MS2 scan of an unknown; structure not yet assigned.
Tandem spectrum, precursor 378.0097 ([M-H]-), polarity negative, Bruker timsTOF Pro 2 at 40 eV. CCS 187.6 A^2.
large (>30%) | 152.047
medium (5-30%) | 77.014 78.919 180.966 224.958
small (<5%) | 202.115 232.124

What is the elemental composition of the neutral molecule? C15H14BrN3O4
Assigned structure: COc1ccc(C(=O)NC(CC(=O)O)c2ccc(Br)cc2)nn1
